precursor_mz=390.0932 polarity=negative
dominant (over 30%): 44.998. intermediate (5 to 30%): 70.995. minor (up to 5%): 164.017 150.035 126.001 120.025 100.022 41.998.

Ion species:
[M+HCOO]-
Possible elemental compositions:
C11H15F4N3O5 (+0.6 ppm), C11H16ClN7O4 (-0.7 ppm), C17H16FN3O2S (+0.8 ppm), C12H19F3NO5P (-0.9 ppm); 38 CHNOPSFCl formulas within 5 ppm
Which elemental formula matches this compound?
C17H16FN3O2S
rdbe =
11
Give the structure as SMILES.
Cc1nc(-c2ccco2)sc1CNC(=O)NCc1ccc(F)cc1
Which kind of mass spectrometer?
Orbitrap ID-X
Collision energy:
NCE 60
